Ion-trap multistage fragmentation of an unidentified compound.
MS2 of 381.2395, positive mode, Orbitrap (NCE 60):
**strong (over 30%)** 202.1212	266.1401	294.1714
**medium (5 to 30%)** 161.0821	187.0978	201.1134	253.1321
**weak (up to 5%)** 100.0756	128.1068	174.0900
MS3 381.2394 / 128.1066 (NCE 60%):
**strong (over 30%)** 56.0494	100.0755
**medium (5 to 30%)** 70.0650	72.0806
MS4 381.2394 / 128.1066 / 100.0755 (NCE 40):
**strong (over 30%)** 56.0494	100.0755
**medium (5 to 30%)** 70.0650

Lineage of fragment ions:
C21H29N6O+, minus C14H15N5 gives C7H14NO+, minus C2H4 gives C5H10NO+
Question: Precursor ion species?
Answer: [M+H]+
Question: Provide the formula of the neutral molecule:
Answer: C21H28N6O
Question: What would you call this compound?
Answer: 5,6-dimethyl-N-[3-(morpholin-4-yl)propyl]-7-(pyridin-4-ylmethyl)-7H-pyrrolo[2,3-d]pyrimidin-4-amine
Question: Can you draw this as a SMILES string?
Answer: Cc1c(C)n(Cc2ccncc2)c2ncnc(NCCCN3CCOCC3)c12
